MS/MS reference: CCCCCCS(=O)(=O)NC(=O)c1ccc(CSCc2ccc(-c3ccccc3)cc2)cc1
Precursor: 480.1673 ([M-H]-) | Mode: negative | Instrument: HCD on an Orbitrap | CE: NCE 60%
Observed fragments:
- (63.9620, 11) [O2S-]
- (132.0450, 18) [C8H6NO-]
- (133.0528, 16) [C8H7NO-]
- (163.0092, 10) [C8H5NOS-]
- (164.0170, 16) [C8H6NOS-]
- (199.0579, 27) [C13H11S-]
- (281.1078, 46) [C14H19NO3S-]
- (312.0720, 100) [C14H18NO3S2-]
